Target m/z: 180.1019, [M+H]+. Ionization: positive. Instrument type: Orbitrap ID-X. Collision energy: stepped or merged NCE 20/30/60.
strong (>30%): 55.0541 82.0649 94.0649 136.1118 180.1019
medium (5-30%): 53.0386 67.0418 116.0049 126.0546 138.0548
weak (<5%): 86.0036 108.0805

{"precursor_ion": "C10H14NO2+", "neutral_losses": "CO2 (carbon dioxide) to 136.1118", "formula": "C10H13NO2", "rdbe": "5", "smiles": "Cc1c(C(=O)O)ccn1CC1CC1"}
